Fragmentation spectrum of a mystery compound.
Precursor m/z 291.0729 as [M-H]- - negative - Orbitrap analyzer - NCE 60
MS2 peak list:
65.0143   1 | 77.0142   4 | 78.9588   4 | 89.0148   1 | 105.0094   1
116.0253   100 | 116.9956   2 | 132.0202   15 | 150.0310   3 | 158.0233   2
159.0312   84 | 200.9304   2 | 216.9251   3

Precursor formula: C12H11N4O5-. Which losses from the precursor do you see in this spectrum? C5H8O4 (an anhydropentose) to 159.0312. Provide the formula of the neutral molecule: C12H12N4O5. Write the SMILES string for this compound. C1(n2cc(C#N)c3c(=O)[nH]cnc32)OC(CO)C(O)C1O. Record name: Jaspamycin.
